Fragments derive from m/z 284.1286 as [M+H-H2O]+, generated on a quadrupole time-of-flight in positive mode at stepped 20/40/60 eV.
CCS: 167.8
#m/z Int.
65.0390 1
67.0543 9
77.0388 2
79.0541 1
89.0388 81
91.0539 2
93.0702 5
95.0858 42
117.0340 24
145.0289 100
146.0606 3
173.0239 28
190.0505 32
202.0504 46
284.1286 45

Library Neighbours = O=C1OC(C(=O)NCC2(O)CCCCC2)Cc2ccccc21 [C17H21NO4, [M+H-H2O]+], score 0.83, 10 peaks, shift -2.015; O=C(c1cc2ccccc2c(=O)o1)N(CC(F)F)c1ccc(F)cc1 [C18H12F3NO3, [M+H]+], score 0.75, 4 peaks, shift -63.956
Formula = C17H19NO4
Precursor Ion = C17H18NO3+
Fragments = 202.0504 C11H8NO3+; 190.0505 C10H8NO3+; 173.0239 C10H5O3+; 145.0289 C9H5O2+; 117.0340 C8H5O+; 95.0858 C7H11+; 93.0702 C7H9+; 67.0543 C5H7+
Smiles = O=C(NCC1CCCC(O)C1)c1cc2ccccc2c(=O)o1
Name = N-[(3-hydroxycyclohexyl)methyl]-1-oxo-1H-isochromene-3-carboxamide
